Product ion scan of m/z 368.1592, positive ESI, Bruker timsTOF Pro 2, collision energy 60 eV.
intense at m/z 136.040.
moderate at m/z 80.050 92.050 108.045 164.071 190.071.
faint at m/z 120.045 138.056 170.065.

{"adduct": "[M+H]+", "fragments": "190.071 C8H9F3N2+; 164.071 C9H10NO2+; 136.040 C7H6NO2+; 108.045 C6H6NO+; 80.050 C5H6N+", "formula": "C18H20F3N3O2", "rdbe": "9", "smiles": "CCOc1nc(C)ccc1C(=O)Nc1ccc(N(C)C)cc1C(F)(F)F"}
